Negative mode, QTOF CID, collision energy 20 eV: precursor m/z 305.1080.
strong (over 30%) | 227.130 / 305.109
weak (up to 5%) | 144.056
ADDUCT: [M-H]-
NEUTRAL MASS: 306.1150
PRECURSOR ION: C14H17N4O2S-
FRAGMENTS: 227.130 C13H15N4-
FORMULA: C14H18N4O2S
RDBE: 8
GROUPS: sulfonamide; benzene ring; piperidine; pyrimidine
SMILES: CS(=O)(=O)N1CCCC(Nc2ncnc3ccccc23)C1
NAME: N-(1-methanesulfonylpiperidin-3-yl)quinazolin-4-amine
